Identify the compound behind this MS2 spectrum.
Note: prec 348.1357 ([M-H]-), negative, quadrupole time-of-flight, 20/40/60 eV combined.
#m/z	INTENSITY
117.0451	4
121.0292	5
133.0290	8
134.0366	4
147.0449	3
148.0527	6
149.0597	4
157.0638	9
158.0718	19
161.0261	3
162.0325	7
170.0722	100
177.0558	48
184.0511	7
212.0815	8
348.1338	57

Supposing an [M-H]- ion, M works out to 348.1357 + 1.0073 = 349.1430 Da.
The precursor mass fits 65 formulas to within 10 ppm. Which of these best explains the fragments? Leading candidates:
C20H19N3O3 +1.0 ppm, 100%
C13H19N9OS -1.0 ppm, 100%
C17H20FN3O4 -2.3 ppm, 100%
C14H20N7O2P +3.9 ppm, 100%
C13H16FN9O2 +5.4 ppm, 100%
Fragment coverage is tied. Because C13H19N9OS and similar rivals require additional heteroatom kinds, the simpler C20H19N3O3 is chosen (+1.0 ppm; RDBE 13).
Main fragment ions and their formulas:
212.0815 C12H10N3O-, loss of C8H8O2
177.0558 C10H9O3-, loss of C10H9N3
170.0722 C10H8N3-, loss of C10H10O3
158.0718 C9H8N3-, loss of C11H10O3
133.0290 C8H5O2-, loss of C12H13N3O
Proposed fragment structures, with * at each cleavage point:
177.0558 *Oc1ccc2c(c1)OCC(C(*)=O)C2
158.0718 *Nc1ccc(-c2c[nH]cn2)cc1
Verdict: COc1ccc2c(c1)OCC(C(=O)Nc1ccc(-c3c[nH]cn3)cc1)C2 (formula C20H19N3O3).
